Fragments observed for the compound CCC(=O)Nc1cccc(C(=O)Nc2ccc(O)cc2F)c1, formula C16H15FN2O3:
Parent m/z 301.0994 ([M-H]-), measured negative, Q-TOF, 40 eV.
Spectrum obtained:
<mzs>126.036 125.029 147.069 105.023 90.035 118.030 78.035</mzs>
<intensities>100 88 81 12 9 4 2</intensities>
CCS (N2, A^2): 177.7
